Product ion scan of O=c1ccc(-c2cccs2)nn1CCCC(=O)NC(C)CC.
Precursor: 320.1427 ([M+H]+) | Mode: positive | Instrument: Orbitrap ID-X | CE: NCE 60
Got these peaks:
219.059,74 C11H11N2OS+
191.027,100 C9H7N2OS+
179.027,40 C8H7N2OS+
163.032,12 C8H7N2S+
142.122,16 C8H16NO+
86.060,81 C4H8NO+
69.033,9 C4H5O+
43.054,8 C3H7+
